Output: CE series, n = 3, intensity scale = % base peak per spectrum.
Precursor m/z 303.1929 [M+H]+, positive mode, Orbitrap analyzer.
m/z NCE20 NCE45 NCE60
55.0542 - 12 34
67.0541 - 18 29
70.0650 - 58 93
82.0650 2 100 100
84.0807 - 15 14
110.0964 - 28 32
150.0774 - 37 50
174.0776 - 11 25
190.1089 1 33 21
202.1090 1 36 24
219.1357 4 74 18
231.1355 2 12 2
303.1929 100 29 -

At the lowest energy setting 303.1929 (C15H23N6O+) is the base peak; at the highest, 82.0650 (C5H8N+) is.
{"fragments": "231.1355 C11H15N6+; 219.1357 C10H15N6+; 202.1090 C10H12N5+; 190.1089 C9H12N5+; 174.0776 C8H8N5+; 150.0774 C6H8N5+; 110.0964 C7H12N+; 84.0807 C5H10N+", "formula": "C15H22N6O", "smiles": "Cc1nnc2c(NC3CCN(C4CCOCC4)C3)nccn12", "name": "N-{3-methyl-[1,2,4]triazolo[4,3-a]pyrazin-8-yl}-1-(oxan-4-yl)pyrrolidin-3-amine"}
